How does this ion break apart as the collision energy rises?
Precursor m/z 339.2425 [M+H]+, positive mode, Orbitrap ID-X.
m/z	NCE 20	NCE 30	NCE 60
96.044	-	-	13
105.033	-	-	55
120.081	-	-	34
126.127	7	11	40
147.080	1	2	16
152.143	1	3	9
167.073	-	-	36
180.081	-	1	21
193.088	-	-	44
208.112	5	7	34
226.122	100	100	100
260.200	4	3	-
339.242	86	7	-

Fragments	226.122 C15H16NO+; 208.112 C15H14N+; 193.088 C14H11N+; 180.081 C13H10N+; 167.073 C12H9N+; 147.080 C10H11O+; 126.127 C8H16N+; 120.081 C8H10N+
Formula	C22H30N2O
Smiles	CC1CCCC(C)N1CCCC(O)(c1ccccc1)c1ccccn1
Name	Pirmenol
